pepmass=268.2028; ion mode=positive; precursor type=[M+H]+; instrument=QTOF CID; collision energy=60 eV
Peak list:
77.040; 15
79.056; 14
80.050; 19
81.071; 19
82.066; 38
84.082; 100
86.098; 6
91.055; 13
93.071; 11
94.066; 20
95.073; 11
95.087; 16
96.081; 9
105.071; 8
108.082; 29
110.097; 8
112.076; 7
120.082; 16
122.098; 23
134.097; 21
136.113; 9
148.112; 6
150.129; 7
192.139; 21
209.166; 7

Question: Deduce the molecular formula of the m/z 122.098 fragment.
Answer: C8H12N+
Question: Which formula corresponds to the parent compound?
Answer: C14H25N3O2
Question: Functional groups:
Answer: amide; lactam; tertiary amine; piperidine
Question: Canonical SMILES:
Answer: CN1CCCC(N2CCC(CCC(N)=O)CC2)C1=O
Question: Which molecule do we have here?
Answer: 3-{1'-methyl-2'-oxo-[1,3'-bipiperidin]-4-yl}propanamide
